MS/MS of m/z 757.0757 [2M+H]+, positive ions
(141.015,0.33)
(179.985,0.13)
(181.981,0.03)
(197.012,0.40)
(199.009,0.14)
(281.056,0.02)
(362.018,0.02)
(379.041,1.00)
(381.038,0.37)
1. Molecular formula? C16H9ClF2N4O3
2. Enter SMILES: NC(=O)c1ccc(NC(=O)c2noc(-c3cc(F)ccc3F)n2)cc1Cl
3. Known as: N-(4-carbamoyl-3-chlorophenyl)-5-(2,5-difluorophenyl)-1,2,4-oxadiazole-3-carboxamide
4. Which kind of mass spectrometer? Bruker timsTOF Pro 2
5. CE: stepped 20/40/60 eV
6. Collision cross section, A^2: 250.8
